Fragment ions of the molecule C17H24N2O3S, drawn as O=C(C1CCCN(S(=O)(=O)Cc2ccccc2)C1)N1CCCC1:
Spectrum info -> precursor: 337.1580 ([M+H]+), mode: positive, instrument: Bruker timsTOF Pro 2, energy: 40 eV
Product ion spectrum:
<mz_values>91.0545 98.0604 112.0220 114.0377 140.0172 174.1287 181.1345 202.1234</mz_values>
<intensity_values>100 21 5 9 6 13 5 11</intensity_values>
<assignment>"C7H7+" "C5H8NO+" "C5H6NS+" "C5H8NS+" "C6H6NOS+" "" "C10H17N2O+" ""</assignment>
